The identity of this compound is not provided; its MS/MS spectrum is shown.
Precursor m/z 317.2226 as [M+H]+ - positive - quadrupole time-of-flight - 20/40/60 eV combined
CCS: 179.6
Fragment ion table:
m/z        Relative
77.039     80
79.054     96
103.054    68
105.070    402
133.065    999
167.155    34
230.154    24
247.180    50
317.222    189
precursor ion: C19H29N2O2+
fragments: 247.180 C15H23N2O+; 167.155 C10H19N2+; 133.065 C9H9O+; 105.070 C8H9+; 103.054 C8H7+; 79.054 C6H7+; 77.039 C6H5+
formula: C19H28N2O2
groups: amide, benzene ring, piperidine
smiles: Cc1ccc(C(=O)N2CCCC(CNC(=O)C(C)C)C2)c(C)c1
